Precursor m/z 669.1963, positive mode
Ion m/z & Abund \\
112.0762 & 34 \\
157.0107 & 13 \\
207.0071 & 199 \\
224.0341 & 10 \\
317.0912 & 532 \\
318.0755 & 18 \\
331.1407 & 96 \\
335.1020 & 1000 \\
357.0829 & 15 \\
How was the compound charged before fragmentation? [2M+H]+
Neutral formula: C14H14F4N2O3
Identify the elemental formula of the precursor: C28H29F8N4O6+
Please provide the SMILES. FC(F)Oc1cc(F)c(C(=O)NCC2CCCC(=O)N2)c(F)c1
MS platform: Bruker timsTOF Pro 2
Which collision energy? 20/40/60 eV combined
Collision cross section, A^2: 237.1
